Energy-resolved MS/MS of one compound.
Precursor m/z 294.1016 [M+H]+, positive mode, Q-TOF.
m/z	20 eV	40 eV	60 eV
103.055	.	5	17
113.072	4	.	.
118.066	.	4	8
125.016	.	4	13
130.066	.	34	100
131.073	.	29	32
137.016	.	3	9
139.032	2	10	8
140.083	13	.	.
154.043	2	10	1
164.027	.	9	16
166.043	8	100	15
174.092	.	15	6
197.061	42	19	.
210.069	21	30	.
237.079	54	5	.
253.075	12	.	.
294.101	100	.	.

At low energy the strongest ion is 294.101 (C14H17ClN3O2+), but at high energy 130.066 (C9H8N+) outgrows it.
Assigned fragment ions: 210.069 C11H13ClNO+; 174.092 C11H12NO+; 166.043 C9H9ClN+; 164.027 C9H7ClN+; 154.043 C8H9ClN+; 140.083 C6H10N3O+; 131.073 C9H9N+; 130.066 C9H8N+
Empirical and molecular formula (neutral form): C14H16ClN3O2
Structural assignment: Cc1nonc1CN1CCOC(c2ccccc2Cl)C1
